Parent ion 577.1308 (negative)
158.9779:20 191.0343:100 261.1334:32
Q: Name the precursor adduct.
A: [M+Cl]-
Q: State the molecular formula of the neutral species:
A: C24H30O14
Q: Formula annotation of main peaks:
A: 261.1334 C12H21O6-, 191.0343 C10H7O4-
Q: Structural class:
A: Coumarin glycosides
Q: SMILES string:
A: COc1cc2ccc(=O)oc2cc1OC1OC(COC2OC(C)C(O)C(O)C2O)C(O)C(OC(C)=O)C1O
Q: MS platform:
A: Orbitrap ID-X
Q: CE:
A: 20% (normalized)
